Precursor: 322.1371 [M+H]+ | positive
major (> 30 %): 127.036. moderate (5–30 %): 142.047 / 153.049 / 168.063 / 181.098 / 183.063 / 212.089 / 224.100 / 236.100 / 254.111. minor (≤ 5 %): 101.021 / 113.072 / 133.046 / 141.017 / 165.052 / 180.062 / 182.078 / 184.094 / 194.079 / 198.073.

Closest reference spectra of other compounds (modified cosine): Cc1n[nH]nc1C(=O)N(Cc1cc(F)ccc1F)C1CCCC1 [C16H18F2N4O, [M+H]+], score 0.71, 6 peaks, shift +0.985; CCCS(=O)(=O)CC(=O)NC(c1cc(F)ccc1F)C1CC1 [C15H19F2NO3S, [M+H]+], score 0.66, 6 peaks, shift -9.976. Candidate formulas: C9H17F2N9S (+0.8 ppm), C11H23N5O2S2 (+1.6 ppm), C16H17F2N3O2 (+2.9 ppm), C13H21F2N3O2S (-7.6 ppm); 41 CHNOPSFCl formulas within 10 ppm. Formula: C16H17F2N3O2. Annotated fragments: 212.089 C11H12F2NO+, 168.063 C9H8F2N+, 127.036 C7H5F2+. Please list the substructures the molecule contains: secondary amine, benzene ring, aryl fluoride. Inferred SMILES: Fc1ccc(C2OCCC2NCc2noc(C3CC3)n2)cc1F. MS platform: Bruker timsTOF Pro 2. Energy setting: stepped 20/40/60 eV. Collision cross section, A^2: 178.4.
